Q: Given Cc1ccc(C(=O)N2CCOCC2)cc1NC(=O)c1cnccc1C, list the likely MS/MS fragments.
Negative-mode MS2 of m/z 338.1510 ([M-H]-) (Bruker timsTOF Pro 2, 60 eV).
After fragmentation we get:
major (over 30%) at m/z 92.051.
moderate (5 to 30%) at m/z 131.037,132.046,206.086.
minor (up to 5%) at m/z 130.029,206.097,245.090,320.137.
